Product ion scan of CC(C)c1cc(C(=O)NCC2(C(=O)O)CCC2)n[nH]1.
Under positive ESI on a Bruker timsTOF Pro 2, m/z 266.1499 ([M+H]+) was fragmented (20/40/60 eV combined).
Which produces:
small (0-5%) | 84.0812 [C5H10N+]; 94.0529 [C5H6N2+]; 154.0979 [C7H12N3O+]
medium (5-30%) | 122.0480 [C6H6N2O+]; 136.0875 [C7H10N3+]; 166.0984 [C8H12N3O+]; 220.1449 [C12H18N3O+]
large (30-100%) | 137.0717 [C7H9N2O+]; 248.1398 [C13H18N3O2+]
CCS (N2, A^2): 163.9
